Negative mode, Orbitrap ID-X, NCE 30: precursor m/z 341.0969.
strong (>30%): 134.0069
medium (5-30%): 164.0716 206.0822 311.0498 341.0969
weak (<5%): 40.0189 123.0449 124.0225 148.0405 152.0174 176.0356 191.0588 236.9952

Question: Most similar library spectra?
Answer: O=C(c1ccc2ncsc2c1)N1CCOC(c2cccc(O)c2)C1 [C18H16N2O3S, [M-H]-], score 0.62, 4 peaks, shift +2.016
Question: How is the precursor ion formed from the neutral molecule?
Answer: [M-H]-
Question: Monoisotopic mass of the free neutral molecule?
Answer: 342.1038
Question: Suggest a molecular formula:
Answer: C18H18N2O3S
Question: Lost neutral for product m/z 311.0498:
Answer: C2H6
Question: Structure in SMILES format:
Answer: COc1ccc(C(C)NC(=O)c2ccc3ncsc3c2)cc1OC
